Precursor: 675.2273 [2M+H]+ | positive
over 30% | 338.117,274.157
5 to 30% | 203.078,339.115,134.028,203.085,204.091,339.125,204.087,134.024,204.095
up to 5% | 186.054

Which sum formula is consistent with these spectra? C15H19N3O4S
Best-matching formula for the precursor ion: C30H39N6O8S2+
Putative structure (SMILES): O=C1CC(c2ccc(NS(=O)(=O)N3CCCC3)cc2)CC(=O)N1
Identify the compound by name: N-[4-(2,6-dioxopiperidin-4-yl)phenyl]pyrrolidine-1-sulfonamide
Which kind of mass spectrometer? Bruker timsTOF Pro 2
Energy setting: 40 eV
